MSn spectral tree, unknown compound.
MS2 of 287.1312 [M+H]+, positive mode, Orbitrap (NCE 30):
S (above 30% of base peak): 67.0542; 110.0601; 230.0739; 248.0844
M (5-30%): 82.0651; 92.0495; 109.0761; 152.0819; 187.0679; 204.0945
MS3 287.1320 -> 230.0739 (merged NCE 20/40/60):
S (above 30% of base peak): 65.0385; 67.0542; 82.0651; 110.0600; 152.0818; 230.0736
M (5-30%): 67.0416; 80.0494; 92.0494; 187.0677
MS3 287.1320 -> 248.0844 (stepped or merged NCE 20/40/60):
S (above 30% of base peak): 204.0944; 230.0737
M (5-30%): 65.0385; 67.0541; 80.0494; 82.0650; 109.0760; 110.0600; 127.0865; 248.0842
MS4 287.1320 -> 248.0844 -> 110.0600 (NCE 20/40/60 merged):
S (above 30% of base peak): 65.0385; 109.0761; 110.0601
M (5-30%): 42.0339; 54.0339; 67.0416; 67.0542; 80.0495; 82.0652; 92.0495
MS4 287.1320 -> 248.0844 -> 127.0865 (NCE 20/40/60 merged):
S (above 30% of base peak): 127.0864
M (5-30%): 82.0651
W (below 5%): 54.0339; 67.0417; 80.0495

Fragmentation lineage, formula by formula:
C12H17F2N4O2+ -(C3H7N)-> C9H10F2N3O2+
C12H17F2N4O2+ -(FH6N)-> C12H11FN3O2+ -(C6H3FN2O)-> C6H8NO+
C12H17F2N4O2+ -(FH6N)-> C12H11FN3O2+ -(C6FNO)-> C6H11N2O+
FORMULA	C12H16F2N4O2
SMILES	O=C(NC1CC1)N1CCC(c2noc(C(F)F)n2)CC1
